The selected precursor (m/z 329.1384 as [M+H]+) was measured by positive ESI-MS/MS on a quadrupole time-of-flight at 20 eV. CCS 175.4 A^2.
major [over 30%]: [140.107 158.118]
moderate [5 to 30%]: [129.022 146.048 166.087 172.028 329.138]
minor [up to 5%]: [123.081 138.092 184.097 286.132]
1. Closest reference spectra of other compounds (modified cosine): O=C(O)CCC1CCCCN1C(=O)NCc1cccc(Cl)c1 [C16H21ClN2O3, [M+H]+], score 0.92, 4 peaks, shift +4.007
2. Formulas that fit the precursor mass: C13H13FN10 (+0.8 ppm), C11H24N2O7S (+2.1 ppm), C14H21ClN4O3 (+2.8 ppm), C17H25FOS2 (-6.0 ppm), C12H25O8P (+7.4 ppm); 56 CHNOPSFCl formulas within 10 ppm
3. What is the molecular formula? C14H21ClN4O3
4. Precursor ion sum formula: C14H22ClN4O3+
5. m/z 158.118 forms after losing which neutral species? C6H6ClN3O
6. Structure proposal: Cn1cc(Cl)c(CNC(=O)N2CCCCC2CCC(=O)O)n1
7. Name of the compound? 3-(1-{[(4-chloro-1-methyl-1H-pyrazol-3-yl)methyl]carbamoyl}piperidin-2-yl)propanoic acid
